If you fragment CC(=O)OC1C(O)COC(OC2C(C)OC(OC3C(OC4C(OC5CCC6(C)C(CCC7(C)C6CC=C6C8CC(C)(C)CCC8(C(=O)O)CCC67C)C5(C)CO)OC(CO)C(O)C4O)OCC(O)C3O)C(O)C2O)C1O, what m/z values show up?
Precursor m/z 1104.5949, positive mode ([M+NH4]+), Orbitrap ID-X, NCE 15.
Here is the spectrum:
111.0436 10 C6H7O2+
145.0499 9 C6H9O4+
205.0710 100 C8H13O6+
243.0866 8 C11H15O6+
265.0941 7
279.1078 61 C11H19O8+
301.0933 10 C13H17O8+
315.1079 9 C14H19O8+
337.1136 100 C13H21O10+
351.1290 47 C14H23O10+
437.3421 28 C30H45O2+
455.3524 43 C30H47O3+
483.1706 8 C19H31O14+
